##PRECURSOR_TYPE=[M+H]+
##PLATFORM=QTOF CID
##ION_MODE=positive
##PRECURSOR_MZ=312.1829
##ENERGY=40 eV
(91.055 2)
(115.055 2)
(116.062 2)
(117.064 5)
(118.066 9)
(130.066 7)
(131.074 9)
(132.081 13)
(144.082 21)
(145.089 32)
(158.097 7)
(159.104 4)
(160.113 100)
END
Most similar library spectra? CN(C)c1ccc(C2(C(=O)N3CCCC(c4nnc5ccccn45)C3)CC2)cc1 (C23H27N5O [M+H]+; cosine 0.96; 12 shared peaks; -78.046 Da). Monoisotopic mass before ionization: 311.1746. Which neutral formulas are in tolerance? C17H21N5O (+3.3 ppm), C9H25N7O3S (+5.4 ppm), C12H27FN3O3P (-5.7 ppm); 19 CHNOPSFCl formulas within 10 ppm. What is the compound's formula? C17H21N5O. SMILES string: CN(C)c1ccc(C2(C(=O)N3CC(n4cncn4)C3)CC2)cc1. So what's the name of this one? N,N-dimethyl-4-{1-[3-(1H-1,2,4-triazol-1-yl)azetidine-1-carbonyl]cyclopropyl}aniline.
